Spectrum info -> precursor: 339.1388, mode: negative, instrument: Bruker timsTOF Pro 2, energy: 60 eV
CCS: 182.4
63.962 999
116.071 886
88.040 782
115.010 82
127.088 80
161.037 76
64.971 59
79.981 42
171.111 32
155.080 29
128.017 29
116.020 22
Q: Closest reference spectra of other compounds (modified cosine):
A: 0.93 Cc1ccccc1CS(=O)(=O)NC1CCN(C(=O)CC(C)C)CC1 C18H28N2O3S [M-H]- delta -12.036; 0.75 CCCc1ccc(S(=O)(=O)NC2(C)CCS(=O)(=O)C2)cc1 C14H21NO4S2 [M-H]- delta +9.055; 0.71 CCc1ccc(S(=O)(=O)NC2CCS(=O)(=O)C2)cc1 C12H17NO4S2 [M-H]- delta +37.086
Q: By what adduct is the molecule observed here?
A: [M-H]-
Q: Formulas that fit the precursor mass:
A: C16H24N2O4S (+1.2 ppm), C18H26Cl2N2 (-3.6 ppm), C11H25ClN6O2S (+3.7 ppm); 57 CHNOPSFCl formulas within 10 ppm
Q: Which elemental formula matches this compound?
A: C16H24N2O4S
Q: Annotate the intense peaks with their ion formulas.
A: 127.088 C6H11N2O-; 116.071 C5H10NO2-; 115.010 C4H5NOS-; 88.040 C3H6NO2-; 63.962 O2S-
Q: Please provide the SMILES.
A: COCC(=O)N1CCC(NS(=O)(=O)Cc2ccccc2C)CC1
